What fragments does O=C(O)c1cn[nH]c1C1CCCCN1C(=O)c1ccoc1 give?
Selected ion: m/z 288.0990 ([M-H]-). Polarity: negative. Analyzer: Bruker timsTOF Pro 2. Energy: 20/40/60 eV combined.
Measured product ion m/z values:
110.0243:207[C5H4NO2-] 117.0461:25[C7H5N2-] 133.0773:251[C8H9N2-] 176.0826:57[C9H10N3O-] 200.0827:32[C11H10N3O-] 216.1143:65[C12H14N3O-] 244.1082:301[C13H14N3O2-] 288.0989:999[C14H14N3O4-]
Ion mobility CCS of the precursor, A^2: 163.9
